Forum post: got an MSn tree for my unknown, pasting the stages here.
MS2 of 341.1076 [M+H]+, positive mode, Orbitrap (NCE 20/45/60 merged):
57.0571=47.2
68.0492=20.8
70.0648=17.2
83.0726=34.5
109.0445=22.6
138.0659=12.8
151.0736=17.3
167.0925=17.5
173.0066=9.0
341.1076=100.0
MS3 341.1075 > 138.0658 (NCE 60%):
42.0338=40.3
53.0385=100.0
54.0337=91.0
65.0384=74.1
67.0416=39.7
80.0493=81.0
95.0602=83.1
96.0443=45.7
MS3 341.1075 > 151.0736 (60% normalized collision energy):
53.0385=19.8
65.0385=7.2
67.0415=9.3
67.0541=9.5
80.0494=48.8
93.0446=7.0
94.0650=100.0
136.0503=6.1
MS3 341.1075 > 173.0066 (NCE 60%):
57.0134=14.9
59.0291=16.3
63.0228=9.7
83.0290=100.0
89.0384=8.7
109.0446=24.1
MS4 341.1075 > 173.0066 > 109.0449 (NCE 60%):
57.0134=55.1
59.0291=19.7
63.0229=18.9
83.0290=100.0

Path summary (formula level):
C14H18FN4O3S+ -(C8H10FNO2S)-> C6H8N3O+
C14H18FN4O3S+ -(C7H9FNO2S)-> C7H9N3O+
C14H18FN4O3S+ -(C7H12N4O)-> C7H6FO2S+ -(O2S)-> C7H6F+
1. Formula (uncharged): C14H17FN4O3S
2. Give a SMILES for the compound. Cc1cc(F)cc(S(=O)(=O)N2CCCC(c3n[nH]c(=O)[nH]3)C2)c1
